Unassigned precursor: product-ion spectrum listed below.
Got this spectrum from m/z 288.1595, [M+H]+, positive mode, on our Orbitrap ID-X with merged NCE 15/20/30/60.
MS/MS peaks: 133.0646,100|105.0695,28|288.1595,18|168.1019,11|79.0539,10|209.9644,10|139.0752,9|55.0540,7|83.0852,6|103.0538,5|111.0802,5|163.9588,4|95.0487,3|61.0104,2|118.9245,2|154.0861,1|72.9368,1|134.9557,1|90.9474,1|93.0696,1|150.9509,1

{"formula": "C17H21NO3", "smiles": "O=C(NCc1cccc2c1OCC2)C12CCCC1OCC2"}
